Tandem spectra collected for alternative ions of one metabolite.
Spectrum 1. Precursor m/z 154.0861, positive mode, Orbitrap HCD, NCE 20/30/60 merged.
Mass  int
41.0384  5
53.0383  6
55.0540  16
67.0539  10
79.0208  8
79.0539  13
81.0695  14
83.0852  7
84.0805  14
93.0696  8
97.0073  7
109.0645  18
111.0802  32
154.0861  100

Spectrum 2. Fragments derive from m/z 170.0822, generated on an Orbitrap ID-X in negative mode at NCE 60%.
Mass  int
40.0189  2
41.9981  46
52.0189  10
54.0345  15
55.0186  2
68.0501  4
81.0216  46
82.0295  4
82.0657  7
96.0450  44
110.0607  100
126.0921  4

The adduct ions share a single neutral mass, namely 171.0894 from 154.0861 as [M+H-H2O]+; 171.0895 from 170.0822 as [M-H]-.
formula: C8H13NO3
fragments: from the [M+H-H2O]+ precursor, 111.0802 C7H11O+; 109.0645 C7H9O+; 84.0805 C5H10N+; 81.0695 C6H9+; 55.0540 C4H7+
smiles: N1C(=O)CCC1(C)CCC(=O)O
